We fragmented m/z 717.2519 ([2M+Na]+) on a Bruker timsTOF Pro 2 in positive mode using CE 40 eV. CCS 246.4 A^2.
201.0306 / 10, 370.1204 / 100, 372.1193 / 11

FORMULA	C17H21N3O3S
FRAGMENTS	201.0306 C5H10N2NaO3S+
SMILES	O=S(=O)(N1CC=C(c2c[nH]c3ccccc23)CC1)N1CCOCC1
NAME	3-[1-(morpholine-4-sulfonyl)-1,2,3,6-tetrahydropyridin-4-yl]-1H-indole
